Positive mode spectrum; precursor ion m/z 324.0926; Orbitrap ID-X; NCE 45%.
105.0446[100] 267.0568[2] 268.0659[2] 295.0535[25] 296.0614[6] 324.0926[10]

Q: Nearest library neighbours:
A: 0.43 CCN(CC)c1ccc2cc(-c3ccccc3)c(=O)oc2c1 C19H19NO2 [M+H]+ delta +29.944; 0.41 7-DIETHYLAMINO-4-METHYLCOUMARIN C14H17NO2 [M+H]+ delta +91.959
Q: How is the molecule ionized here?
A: [M+H]+
Q: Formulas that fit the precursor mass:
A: C9H19F2NO7S (+0.9 ppm), C9H17ClF3N3O4 (-2.0 ppm), C11H16F2N3O4P (+2.1 ppm), C16H19ClNO2P (+3.5 ppm), C16H13N5OS (+3.8 ppm); 33 CHNOPSFCl formulas within 5 ppm
Q: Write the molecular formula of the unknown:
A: C16H13N5OS
Q: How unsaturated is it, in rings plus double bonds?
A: 13
Q: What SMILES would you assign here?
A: CCOc1ccccc1-c1nn2c(-c3ccncc3)nnc2s1
